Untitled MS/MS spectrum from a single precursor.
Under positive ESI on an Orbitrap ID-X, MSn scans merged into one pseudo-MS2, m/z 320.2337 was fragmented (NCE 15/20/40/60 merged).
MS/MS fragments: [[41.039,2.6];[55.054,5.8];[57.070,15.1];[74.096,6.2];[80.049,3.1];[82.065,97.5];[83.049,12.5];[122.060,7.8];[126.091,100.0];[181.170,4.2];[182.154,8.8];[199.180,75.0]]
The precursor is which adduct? [M+H]+
State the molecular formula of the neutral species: C18H29N3O2
Propose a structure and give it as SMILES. CCCCNC(=O)CC1CCN(C(=O)c2[nH]c(C)cc2C)CC1
